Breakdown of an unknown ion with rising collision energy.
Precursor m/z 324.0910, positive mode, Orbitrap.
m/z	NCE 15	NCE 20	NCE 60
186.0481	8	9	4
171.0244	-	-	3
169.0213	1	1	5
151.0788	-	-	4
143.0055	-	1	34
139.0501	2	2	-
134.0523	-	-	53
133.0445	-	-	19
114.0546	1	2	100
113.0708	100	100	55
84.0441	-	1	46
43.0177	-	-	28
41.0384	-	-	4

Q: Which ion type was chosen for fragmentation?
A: [M+H]+
Q: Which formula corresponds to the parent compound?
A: C15H15ClFN3O2
Q: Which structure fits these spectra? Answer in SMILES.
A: Cc1cc(CNC(=O)NC2CC2c2ccc(Cl)c(F)c2)no1
